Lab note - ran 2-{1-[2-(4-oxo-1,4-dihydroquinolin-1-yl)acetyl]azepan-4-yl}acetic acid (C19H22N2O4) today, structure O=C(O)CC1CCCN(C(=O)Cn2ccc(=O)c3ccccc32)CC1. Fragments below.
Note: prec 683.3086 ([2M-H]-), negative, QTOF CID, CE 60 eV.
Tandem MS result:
- LARGE [> 30 %]: 158.0614 [C10H8NO-] / 184.0400 [C11H6NO2-] / 341.1499 [C19H21N2O4-]
- MEDIUM [5–30 %]: 144.0453 [C9H6NO-] / 156.1030 [C8H14NO2-] / 297.1593 [C18H21N2O2-]
Ion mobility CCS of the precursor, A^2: 251.2
